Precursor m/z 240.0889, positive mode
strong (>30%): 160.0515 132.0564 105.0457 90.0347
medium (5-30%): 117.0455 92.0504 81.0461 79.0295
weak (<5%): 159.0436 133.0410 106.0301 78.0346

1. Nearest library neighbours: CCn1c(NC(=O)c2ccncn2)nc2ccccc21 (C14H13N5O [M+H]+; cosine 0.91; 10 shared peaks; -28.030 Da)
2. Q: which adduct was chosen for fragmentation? [M+H]+
3. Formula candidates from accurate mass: C10H14N3O2P (-3.1 ppm), C12H9N5O (+3.8 ppm), C8H14FNO6 (+4.6 ppm), C12H17NS2 (+5.8 ppm); 13 CHNOPSFCl formulas within 10 ppm
4. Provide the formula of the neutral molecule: C12H9N5O
5. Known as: N-(1H-1,3-benzodiazol-2-yl)pyrimidine-4-carboxamide
6. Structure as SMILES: c1cc(C(=O)Nc2nc3ccccc3[nH]2)ncn1
7. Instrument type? Bruker timsTOF Pro 2
8. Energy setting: 60 eV
9. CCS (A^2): 151.5
